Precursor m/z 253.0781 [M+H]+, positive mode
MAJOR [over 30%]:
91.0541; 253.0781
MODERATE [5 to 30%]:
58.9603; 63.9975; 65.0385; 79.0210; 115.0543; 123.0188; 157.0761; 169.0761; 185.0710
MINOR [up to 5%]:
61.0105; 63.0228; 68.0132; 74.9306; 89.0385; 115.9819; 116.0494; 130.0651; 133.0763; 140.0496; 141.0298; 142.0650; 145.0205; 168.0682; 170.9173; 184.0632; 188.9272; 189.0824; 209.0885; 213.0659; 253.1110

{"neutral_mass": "252.0710", "formula": "C12H10F2N2O2", "fragments": "185.0710 C11H9N2O+, 169.0761 C11H9N2+, 157.0761 C10H9N2+, 123.0188 C5H3N2O2+, 91.0541 C7H7+", "smiles": "Cc1ccccc1-n1ncc(C(=O)O)c1C(F)F", "instrument": "Orbitrap ID-X, MSn scans merged into one pseudo-MS2", "collision_energy": "NCE 20/40/45/60 merged"}
